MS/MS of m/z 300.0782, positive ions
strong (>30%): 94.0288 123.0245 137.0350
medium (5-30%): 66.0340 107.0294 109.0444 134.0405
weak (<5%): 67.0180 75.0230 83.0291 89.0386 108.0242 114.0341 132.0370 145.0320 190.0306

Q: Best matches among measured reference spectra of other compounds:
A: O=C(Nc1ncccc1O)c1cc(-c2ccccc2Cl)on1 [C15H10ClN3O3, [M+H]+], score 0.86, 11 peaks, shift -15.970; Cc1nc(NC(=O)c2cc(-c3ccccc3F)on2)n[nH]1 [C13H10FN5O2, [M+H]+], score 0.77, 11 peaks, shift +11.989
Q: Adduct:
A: [M+H]+
Q: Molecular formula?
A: C15H10FN3O3
Q: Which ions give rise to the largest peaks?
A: 137.0350 C6H5N2O2+; 134.0405 C8H5FN+; 109.0444 C7H6F+; 94.0288 C5H4NO+; 66.0340 C4H4N+
Q: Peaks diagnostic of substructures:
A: 109.0444 = fluorobenzyl
Q: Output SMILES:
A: O=C(Nc1ncccc1O)c1cc(-c2ccccc2F)on1
Q: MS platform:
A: Bruker timsTOF Pro 2
Q: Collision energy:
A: 60 eV
Q: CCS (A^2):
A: 167.2
